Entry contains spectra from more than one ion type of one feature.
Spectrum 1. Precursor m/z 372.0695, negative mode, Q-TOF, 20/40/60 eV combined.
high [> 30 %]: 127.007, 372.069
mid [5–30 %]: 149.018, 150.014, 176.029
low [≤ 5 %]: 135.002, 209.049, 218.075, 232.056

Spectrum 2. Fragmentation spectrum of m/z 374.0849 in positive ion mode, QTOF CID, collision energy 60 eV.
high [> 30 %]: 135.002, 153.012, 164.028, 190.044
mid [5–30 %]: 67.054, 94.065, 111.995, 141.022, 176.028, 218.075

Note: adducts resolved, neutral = 373.0768 from 372.0695 as [M-H]-; 373.0776 from 374.0849 as [M+H]+.
1. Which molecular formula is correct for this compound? C17H16ClN5OS
2. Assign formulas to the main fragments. from the [M+H]+ precursor, 190.044 C9H8N3S+, 164.028 C7H6N3S+, 135.002 C6H3N2S+, 111.995 C5H3ClN+, 67.054 C5H7+
3. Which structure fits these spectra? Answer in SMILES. O=C(Nc1ccc(Cl)cn1)C1CCCN(c2ncnc3sccc23)C1
4. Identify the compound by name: N-(5-chloropyridin-2-yl)-1-{thieno[2,3-d]pyrimidin-4-yl}piperidine-3-carboxamide
